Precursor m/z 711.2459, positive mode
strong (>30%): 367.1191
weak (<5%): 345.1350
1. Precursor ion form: [2M+Na]+
2. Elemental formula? C17H17FN4O3
3. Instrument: Bruker timsTOF Pro 2
4. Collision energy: 20 eV
5. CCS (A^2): 247.9
